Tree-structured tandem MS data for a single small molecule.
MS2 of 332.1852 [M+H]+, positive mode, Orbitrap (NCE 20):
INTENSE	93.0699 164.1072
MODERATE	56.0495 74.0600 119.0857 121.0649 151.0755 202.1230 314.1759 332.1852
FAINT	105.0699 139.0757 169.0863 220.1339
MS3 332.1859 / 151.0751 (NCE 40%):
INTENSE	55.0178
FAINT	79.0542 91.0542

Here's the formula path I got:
C19H26NO4+, minus C10H15NO2 gives C9H11O2+
Question: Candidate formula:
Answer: C19H25NO4
Question: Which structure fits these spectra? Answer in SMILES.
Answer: CCc1ccccc1CC(=O)NC1CCOC2(C1)CC(C(=O)O)C2
